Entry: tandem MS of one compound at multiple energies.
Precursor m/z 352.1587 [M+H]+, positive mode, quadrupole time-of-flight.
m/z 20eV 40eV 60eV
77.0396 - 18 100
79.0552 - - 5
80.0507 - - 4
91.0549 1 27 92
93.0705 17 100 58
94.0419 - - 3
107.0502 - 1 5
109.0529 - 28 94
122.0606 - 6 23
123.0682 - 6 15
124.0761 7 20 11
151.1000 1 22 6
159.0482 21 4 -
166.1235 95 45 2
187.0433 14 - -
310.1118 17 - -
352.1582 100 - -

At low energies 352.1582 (C18H26NO4S+) dominates the spectrum; 77.0396 (C6H5+) does so at high energies.
formula	C18H25NO4S
smiles	CC(C)Oc1ccc(N(C)C(=O)C2CC23CCS(=O)(=O)CC3)cc1
